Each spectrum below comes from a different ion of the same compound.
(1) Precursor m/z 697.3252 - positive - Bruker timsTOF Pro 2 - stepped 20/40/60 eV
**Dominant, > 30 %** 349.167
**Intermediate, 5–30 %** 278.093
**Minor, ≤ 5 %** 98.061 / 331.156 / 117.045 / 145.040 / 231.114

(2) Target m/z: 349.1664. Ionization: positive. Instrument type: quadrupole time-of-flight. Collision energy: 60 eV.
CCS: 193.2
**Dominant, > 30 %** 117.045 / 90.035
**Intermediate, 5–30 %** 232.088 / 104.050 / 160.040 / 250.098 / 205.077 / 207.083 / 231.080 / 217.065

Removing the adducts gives 348.1590 from 697.3252 as [2M+H]+, 348.1591 from 349.1664 as [M+H]+.
1. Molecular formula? C20H20N4O2
2. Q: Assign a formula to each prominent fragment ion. from the [M+H]+ precursor, 232.088 C15H10N3+; 160.040 C9H6NO2+; 117.045 C7H5N2+; 104.050 C7H6N+; 90.035 C6H4N+
3. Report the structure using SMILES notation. C1CCN(C(=O)c2cccc(NC(=O)c3ccc(C#N)c(C)n3)c2C)C1
